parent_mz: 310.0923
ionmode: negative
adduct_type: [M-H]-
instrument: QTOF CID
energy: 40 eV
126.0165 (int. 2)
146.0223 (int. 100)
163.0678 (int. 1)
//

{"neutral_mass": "311.0994", "formula": "C13H12F3N5O", "fragments": "146.0223 C6H3F3N-", "smiles": "n1nc(NC(=O)c2ccncc2C(F)(F)F)n2c1CCCC2"}
